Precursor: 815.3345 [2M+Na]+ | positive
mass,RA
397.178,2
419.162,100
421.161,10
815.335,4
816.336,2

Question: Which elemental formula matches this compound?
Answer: C19H28N2O5S
Question: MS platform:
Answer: Bruker timsTOF Pro 2
Question: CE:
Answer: 20 eV
Question: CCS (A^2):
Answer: 272.6
